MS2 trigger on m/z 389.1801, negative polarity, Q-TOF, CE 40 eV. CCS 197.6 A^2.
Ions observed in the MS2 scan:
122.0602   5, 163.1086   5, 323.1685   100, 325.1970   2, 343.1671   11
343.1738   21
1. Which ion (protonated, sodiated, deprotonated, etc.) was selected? [M+HCOO]-
2. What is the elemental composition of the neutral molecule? C16H23F3N4O
3. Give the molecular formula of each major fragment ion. 343.1738 C16H22F3N4O-, 323.1685 C16H21F2N4O-, 122.0602 C7H8NO-
4. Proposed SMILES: Cn1nc(C2CC2)cc1CNC(=O)C1CCN(CC(F)(F)F)CC1
